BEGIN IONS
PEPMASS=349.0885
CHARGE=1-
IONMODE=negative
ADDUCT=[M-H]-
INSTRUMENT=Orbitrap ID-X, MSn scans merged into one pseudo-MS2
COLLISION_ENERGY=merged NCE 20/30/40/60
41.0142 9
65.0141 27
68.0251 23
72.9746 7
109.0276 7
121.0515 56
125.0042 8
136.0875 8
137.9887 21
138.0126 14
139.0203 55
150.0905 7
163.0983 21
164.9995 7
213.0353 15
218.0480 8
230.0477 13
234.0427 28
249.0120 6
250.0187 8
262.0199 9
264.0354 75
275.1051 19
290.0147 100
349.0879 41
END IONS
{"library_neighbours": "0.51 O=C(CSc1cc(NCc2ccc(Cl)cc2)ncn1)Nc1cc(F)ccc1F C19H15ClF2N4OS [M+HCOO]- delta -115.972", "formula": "C16H19ClN4OS", "fragments": "290.0147 C13H9ClN3OS-; 264.0354 C12H11ClN3S-; 138.0126 C5H4N3S-", "groups": "amide, thioether, benzene ring, pyrimidine, aryl chloride", "smiles": "c1(SCC(=O)NCCC)cc(NCc2ccc(Cl)cc2)ncn1"}
